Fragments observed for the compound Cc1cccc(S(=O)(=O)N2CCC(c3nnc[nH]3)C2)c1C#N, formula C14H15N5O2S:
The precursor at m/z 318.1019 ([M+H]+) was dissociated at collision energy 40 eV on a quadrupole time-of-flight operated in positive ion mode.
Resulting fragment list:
96.057  100, 110.062  82, 137.083  67, 116.050  11, 70.041  11, 83.049  6, 318.103  6, 122.072  5, 168.082  5, 68.051  5,
180.012  5, 108.057  5, 145.077  3, 144.057  3, 109.064  3
CCS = 169.9
